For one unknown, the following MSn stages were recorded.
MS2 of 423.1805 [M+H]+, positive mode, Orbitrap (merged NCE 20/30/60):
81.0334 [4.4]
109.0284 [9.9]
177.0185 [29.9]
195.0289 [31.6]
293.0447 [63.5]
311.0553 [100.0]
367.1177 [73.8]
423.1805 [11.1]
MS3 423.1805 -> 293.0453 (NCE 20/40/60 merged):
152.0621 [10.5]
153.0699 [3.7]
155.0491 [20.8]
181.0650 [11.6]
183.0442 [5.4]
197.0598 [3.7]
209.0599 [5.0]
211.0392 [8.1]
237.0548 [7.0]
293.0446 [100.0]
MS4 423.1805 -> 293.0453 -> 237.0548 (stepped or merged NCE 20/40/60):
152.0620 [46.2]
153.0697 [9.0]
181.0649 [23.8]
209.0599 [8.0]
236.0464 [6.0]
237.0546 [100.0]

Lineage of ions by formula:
C25H27O6+ -(C8H18O)-> C17H9O5+ -(C2O2)-> C15H9O3+
{"formula": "C25H26O6", "class": "Phenylpropanoids and polyketides > Isoflavonoids > Isoflavans", "smiles": "CC(C)=CCc1c(O)c(CC=C(C)C)c2occ(-c3ccc(O)cc3O)c(=O)c2c1O", "name": "8-prenylluteone"}
